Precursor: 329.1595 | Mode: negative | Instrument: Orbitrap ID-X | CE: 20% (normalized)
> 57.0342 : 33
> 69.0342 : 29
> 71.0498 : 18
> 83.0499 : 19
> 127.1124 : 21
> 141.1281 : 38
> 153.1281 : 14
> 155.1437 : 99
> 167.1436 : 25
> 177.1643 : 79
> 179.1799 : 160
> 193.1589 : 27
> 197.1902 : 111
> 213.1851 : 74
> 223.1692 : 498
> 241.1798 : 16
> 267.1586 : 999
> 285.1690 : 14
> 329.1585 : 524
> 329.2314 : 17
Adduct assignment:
[M-H]-
Formula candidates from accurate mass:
C16H26O7 (-3.3 ppm), C11H28FN4O2PS (+4.0 ppm), C14H25F3O5 (+4.1 ppm), C11H23N8O2P (-4.2 ppm), C12H23ClN8O (-4.7 ppm); 24 CHNOPSFCl formulas within 5 ppm
Molecular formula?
C16H26O7
Q: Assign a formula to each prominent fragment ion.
267.1586 C15H23O4-, 223.1692 C14H23O2-, 197.1902 C13H25O-, 177.1643 C13H21-, 155.1437 C10H19O-
Groups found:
carboxylic acid; lactone; alcohol; long alkyl chain
Annotated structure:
CCCCCCCCCCC1C(=O)OC(C(=O)O)C1(O)C(=O)O
What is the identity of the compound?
4-decyl-3-hydroxy-5-oxooxolane-2,3-dicarboxylic acid
